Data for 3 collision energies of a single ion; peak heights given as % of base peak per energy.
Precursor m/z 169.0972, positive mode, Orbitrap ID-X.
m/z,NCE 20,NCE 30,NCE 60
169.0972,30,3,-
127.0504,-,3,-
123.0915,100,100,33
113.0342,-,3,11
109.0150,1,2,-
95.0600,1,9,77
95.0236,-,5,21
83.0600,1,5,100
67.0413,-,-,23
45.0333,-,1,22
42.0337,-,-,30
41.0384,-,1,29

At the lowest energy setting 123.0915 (C7H11N2+) is the base peak; at the highest, 83.0600 (C4H7N2+) is.
- The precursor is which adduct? [M+H]+
- Assigned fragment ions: 123.0915 C7H11N2+, 95.0600 C5H7N2+, 95.0236 C4H3N2O+, 83.0600 C4H7N2+, 45.0333 C2H5O+, 41.0384 C3H5+
- Determine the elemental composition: C8H12N2O2
- Enter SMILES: CCC(C(=O)O)n1nccc1C
